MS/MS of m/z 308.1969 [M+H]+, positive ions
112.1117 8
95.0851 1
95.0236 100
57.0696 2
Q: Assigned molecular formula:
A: C16H25N3O3
Q: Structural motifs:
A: carboxylic acid; amide; pyrazole
Q: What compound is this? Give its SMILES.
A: CC(C)(C)n1cc(C(=O)NC2(C(=O)O)CCCCCC2)cn1
Q: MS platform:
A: Orbitrap ID-X
Q: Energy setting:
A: NCE 60%
